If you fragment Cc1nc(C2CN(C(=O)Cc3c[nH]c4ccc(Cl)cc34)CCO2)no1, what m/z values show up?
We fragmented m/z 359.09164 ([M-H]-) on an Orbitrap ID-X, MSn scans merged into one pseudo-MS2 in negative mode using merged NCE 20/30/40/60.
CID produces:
mz:41.01408 I:8, mz:81.03314 I:6, mz:83.02451 I:87, mz:84.00880 I:3, mz:126.06679 I:4, mz:162.01147 I:2, mz:163.01923 I:3, mz:168.07752 I:6, mz:180.02196 I:16, mz:188.02707 I:5, mz:190.00603 I:8, mz:275.05902 I:52, mz:317.08052 I:5, mz:359.09109 I:100
